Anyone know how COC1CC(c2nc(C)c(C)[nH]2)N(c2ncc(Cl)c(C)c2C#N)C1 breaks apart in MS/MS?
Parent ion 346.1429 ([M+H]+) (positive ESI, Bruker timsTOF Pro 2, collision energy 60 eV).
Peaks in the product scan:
123.0922	144
132.0685	237
147.0922	999
151.0064	224
157.0637	219
180.0330	199
181.0401	234
192.0329	365
Collision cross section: 185.6
